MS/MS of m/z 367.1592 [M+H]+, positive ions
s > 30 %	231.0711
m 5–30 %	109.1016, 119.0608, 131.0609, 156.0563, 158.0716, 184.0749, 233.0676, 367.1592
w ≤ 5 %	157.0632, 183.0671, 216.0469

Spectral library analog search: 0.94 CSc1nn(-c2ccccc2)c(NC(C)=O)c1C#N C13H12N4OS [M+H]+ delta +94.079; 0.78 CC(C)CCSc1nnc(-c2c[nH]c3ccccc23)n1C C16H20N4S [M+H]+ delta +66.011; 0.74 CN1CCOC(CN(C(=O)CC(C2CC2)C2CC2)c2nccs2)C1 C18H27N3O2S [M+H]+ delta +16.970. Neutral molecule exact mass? 366.1514. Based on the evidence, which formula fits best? C20H22N4OS. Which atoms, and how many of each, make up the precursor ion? C20H23N4OS+. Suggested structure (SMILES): CSc1nn(-c2ccccc2)c(NC(=O)CC2CC3CCC2C3)c1C#N. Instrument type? Bruker timsTOF Pro 2. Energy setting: 20/40/60 eV combined. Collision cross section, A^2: 193.4.
